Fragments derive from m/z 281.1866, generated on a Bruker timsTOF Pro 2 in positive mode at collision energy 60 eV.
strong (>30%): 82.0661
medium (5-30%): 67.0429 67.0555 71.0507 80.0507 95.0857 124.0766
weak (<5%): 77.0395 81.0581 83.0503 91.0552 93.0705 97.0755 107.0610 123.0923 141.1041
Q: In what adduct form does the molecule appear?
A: [M+H]+
Q: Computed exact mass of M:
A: 280.1787
Q: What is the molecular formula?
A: C15H24N2O3
Q: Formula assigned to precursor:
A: C15H25N2O3+
Q: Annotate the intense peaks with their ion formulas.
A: 124.0766 C7H10NO+; 82.0661 C5H8N+; 67.0429 C4H5N+
Q: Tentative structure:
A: N(CCc1c(C)noc1C)C(=O)C1CCCOC1CC
